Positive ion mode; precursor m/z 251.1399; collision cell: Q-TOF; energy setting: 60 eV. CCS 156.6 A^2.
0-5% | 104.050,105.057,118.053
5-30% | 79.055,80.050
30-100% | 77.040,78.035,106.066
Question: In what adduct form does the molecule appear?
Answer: [M+H]+
Question: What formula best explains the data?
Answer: C13H18N2O3
Question: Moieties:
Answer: amide; pyridine
Question: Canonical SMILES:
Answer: CCc1cccnc1C(=O)NCC1COCCO1
